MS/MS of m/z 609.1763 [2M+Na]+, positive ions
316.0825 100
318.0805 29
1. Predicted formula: C14H16ClN3O2
2. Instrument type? Bruker timsTOF Pro 2
3. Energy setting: 20 eV
4. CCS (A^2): 258.8
